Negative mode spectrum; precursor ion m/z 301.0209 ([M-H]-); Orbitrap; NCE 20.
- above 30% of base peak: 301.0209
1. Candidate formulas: C15H11ClN2OS (+0.4 ppm), C12H6N4O6 (-1.8 ppm), C7H15ClN4O3S2 (+2.5 ppm), C11H10O10 (+2.6 ppm); 32 CHNOPSFCl formulas within 5 ppm
2. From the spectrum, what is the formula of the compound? C15H11ClN2OS
